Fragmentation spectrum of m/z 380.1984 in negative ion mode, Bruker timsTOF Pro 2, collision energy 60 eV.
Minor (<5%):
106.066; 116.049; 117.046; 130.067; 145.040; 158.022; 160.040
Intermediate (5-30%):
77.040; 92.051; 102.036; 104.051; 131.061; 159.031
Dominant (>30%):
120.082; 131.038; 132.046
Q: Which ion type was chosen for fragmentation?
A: [M-H]-
Q: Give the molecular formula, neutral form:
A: C22H27N3O3
Q: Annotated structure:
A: Cc1cccc(NC(=O)CNc2ccccc2C(=O)N2CCCC2CO)c1C
